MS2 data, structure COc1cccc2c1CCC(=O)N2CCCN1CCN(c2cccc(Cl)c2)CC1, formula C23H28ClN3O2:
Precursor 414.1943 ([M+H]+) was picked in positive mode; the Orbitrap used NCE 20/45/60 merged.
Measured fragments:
strong (>30%): 162.0914 [C10H12NO+] 218.1180 [C13H16NO2+]
medium (5-30%): 190.0865 [C11H12NO2+] 414.1958 [C23H29ClN3O2+]
weak (<5%): 147.0677
